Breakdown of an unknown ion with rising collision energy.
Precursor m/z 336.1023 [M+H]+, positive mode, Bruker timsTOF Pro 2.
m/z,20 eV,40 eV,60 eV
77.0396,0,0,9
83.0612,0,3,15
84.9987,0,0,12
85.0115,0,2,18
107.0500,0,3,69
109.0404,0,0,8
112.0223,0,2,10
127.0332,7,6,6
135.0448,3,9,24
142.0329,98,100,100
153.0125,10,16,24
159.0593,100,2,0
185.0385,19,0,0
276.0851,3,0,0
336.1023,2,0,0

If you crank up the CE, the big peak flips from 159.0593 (C6H11N2OS+) to 142.0329 (C6H8NOS+).
fragments	159.0593 C6H11N2OS+; 153.0125 C6H5N2OS+; 142.0329 C6H8NOS+; 135.0448 C8H7O2+; 112.0223 C5H6NS+; 107.0500 C7H7O+; 84.9987 C3H3NS+
formula	C15H17N3O4S
smiles	COCc1nc(CNC(=O)NCc2ccc(C(=O)O)cc2)cs1
